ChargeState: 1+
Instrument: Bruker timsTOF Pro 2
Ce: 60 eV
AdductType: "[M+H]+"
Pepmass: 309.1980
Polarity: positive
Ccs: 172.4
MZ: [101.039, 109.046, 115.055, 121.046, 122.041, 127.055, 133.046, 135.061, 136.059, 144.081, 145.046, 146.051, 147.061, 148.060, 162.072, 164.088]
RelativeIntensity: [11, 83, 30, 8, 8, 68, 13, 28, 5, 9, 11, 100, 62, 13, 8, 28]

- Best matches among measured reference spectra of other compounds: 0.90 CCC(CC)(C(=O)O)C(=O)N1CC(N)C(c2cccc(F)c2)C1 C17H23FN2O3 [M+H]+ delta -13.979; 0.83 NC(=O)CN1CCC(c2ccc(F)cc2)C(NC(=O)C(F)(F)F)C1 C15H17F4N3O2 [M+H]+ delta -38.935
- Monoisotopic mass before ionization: 308.1900
- Molecular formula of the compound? C17H25FN2O2
- Can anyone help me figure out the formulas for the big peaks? 147.061 C10H8F+; 135.061 C9H8F+; 109.046 C7H6F+
- Rings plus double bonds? 6
- Notes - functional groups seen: amide; alcohol; primary amine; benzene ring; pyrrolidine; aryl fluoride
- Structure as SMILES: O=C(C(O)C(C)(C)CC)N1CC(N)C(c2ccccc2F)C1
